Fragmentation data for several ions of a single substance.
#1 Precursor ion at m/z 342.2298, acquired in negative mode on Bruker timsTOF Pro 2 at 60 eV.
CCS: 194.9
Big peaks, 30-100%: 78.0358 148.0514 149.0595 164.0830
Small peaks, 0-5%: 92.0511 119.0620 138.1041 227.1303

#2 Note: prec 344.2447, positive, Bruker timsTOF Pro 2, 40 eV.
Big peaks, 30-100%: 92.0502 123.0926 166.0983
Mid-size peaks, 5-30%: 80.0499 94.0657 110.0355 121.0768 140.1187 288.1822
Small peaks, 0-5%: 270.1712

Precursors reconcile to 343.2371 from 342.2298 as [M-H]-, 343.2374 from 344.2447 as [M+H]+.
formula	C19H29N5O
fragments	from the [M-H]- precursor, 164.0830 C8H10N3O-, 149.0595 C7H7N3O-, 148.0514 C7H6N3O-, 92.0511 C6H6N-, 78.0358 C5H4N-
smiles	CN(Cc1ccncc1)C(=O)Nc1cc(C(C)(C)C)nn1C(C)(C)C
